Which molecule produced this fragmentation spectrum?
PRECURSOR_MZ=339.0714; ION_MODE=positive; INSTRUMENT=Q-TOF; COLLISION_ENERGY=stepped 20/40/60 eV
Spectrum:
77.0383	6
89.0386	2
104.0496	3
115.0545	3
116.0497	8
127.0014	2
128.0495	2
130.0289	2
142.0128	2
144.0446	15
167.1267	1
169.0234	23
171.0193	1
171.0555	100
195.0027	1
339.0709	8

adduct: [M+H]+
formula: C17H11FN4OS
smiles: O=C(Nc1nc2ccc(F)cc2s1)c1c[nH]nc1-c1ccccc1
